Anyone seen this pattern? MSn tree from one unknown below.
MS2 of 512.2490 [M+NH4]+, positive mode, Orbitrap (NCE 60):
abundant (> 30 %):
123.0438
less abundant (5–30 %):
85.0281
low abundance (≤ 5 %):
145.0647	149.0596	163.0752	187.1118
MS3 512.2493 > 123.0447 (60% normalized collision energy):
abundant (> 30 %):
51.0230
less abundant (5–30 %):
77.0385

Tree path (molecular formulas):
C25H38NO10+ -(C18H31NO8)-> C7H7O2+
- Deduce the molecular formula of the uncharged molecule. C25H34O10
- What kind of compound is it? Diarylheptanoids / Linear diarylheptanoids
- Record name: Rubranoside A
- Please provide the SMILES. Oc1ccc(CCC(CCCCc2ccc(O)c(O)c2)OC2OC(CO)C(O)C(O)C2O)cc1O
